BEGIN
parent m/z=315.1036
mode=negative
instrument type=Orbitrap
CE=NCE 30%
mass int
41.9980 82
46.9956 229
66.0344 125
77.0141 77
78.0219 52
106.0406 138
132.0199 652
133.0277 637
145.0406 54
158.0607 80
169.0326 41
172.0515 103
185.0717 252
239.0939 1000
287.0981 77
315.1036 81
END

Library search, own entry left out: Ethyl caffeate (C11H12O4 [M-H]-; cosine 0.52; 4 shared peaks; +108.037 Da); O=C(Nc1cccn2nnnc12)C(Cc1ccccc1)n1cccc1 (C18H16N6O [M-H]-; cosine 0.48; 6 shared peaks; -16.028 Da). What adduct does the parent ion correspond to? [M-H]-. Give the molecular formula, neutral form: C14H16N6OS. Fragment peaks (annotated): 66.0344 C4H4N-, 46.9956 CH3S-, 41.9980 CNO-. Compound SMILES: CSCCC(C(=O)Nc1ccn2nnnc2c1)n1cccc1.
